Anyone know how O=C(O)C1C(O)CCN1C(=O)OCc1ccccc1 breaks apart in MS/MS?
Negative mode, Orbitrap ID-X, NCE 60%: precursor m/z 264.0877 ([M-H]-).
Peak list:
41.9980 49
56.0136 9
60.9924 3
66.0342 9
84.0448 2
100.0033 100
107.0495 19
